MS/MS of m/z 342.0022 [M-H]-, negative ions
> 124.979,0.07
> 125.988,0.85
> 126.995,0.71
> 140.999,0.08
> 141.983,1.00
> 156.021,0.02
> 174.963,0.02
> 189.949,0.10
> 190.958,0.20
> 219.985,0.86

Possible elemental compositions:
C11H12ClF2NO5S (+0.6 ppm), C7H17Cl2FN3O3PS (+1.6 ppm), C15H12ClF2NS2 (+7.9 ppm); 112 CHNOPSFCl formulas within 10 ppm
Deduce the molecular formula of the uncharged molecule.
C11H12ClF2NO5S
Which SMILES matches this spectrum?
CN(CCC(=O)O)S(=O)(=O)c1cc(Cl)ccc1OC(F)F
Instrument:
Bruker timsTOF Pro 2
Collision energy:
60 eV
CCS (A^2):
160.0
